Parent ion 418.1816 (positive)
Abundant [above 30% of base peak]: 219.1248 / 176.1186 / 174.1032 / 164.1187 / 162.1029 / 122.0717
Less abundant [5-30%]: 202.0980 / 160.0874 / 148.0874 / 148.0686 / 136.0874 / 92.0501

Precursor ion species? [M+H]+. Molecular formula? C21H25ClFN5O. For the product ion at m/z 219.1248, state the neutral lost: C10H11ClFN. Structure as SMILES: c1(Cl)cc(F)ccc1C1(CNC(=O)N2CCCC(c3n[nH]c(C4CC4)n3)C2)CC1. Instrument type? Bruker timsTOF Pro 2. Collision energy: 60 eV. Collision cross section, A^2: 191.1.
